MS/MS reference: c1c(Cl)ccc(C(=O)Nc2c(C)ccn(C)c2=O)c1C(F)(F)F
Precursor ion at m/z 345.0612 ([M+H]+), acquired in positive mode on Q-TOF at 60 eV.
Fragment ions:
S [over 30%] at m/z 178.9875 [C7H3ClF3+].
M [5 to 30%] at m/z 206.9825 [C8H3ClF3O+],144.0188.
W [up to 5%] at m/z 94.0658.
